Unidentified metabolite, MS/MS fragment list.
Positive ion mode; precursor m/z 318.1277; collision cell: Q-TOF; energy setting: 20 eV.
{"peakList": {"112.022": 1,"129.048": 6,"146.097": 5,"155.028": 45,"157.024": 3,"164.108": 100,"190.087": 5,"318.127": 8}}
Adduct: [M+H]+
Formula: C16H19N3O2S
Smiles: O=C(NCCc1nccs1)N1CCc2ccccc2C1CO
Name: 1-(hydroxymethyl)-N-[2-(1,3-thiazol-2-yl)ethyl]-1,2,3,4-tetrahydroisoquinoline-2-carboxamide
